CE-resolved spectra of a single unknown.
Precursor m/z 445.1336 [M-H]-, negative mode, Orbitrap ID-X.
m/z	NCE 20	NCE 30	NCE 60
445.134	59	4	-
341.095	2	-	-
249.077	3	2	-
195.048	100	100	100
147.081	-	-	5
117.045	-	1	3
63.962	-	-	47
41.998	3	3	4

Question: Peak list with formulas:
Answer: 195.048 C10H11O2S-; 63.962 O2S-
Question: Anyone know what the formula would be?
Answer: C24H22N4O3S
Question: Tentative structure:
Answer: O=S(=O)(Nc1ccccc1Cc1nc(-c2cccnc2)no1)c1ccc2c(c1)CCCC2
